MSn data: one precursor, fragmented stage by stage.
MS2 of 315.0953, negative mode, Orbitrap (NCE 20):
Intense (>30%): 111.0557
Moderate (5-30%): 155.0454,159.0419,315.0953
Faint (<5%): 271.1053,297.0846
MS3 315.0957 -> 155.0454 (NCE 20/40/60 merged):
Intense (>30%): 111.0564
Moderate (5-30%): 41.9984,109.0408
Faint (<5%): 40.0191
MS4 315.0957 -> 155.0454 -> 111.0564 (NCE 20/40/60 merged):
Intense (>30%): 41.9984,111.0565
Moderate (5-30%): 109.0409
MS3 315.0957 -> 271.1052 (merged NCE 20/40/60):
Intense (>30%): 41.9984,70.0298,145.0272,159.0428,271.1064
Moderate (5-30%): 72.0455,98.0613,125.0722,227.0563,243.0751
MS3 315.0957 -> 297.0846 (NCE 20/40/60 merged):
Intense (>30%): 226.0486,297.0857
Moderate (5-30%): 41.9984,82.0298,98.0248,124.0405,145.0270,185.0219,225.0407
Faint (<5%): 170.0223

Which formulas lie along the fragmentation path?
C14H14F3N2O3- -(C8H7F3)-> C6H7N2O3- -(CO2)-> C5H7N2O-
C14H14F3N2O3- -(CO2)-> C13H14F3N2O-
C14H14F3N2O3- -(H2O)-> C14H12F3N2O2-
{"adduct": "[M-H]-", "formula": "C14H15F3N2O3", "smiles": "O=C(O)CC1C(=O)NCCN1Cc1cccc(C(F)(F)F)c1"}
